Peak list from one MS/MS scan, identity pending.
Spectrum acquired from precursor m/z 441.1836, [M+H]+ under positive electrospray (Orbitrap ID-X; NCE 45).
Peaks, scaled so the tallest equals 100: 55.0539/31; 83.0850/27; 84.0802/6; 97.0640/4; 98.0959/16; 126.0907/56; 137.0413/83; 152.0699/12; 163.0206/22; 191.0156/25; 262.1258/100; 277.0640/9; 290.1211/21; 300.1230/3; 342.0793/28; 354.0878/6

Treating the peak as [M+H]+ leaves a neutral of 441.1836 - 1.0073 = 440.1763 Da.
Taking C24H28N2O4S from the 102 candidates at 5 ppm (-1.5 ppm error, RDBE 12).
Product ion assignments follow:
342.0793 C18H16NO4S+, loss of C6H13N
290.1211 C16H20NO2S+, loss of C8H9NO2
262.1258 C15H20NOS+, loss of C9H9NO3
191.0156 C10H7O2S+, loss of C14H22N2O2
163.0206 C9H7OS+, loss of C15H22N2O3
137.0413 C8H9S+, loss of C16H20N2O4
126.0907 C7H12NO+, loss of C17H17NO3S
83.0850 C6H11+, loss of C18H18N2O4S
55.0539 C4H7+, loss of C20H22N2O4S
The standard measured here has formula C24H28N2O4S and structure CC1CCN(C(=O)c2cc3c(s2)CCC(C(=O)Nc2ccc4c(c2)OCCO4)C3)CC1.
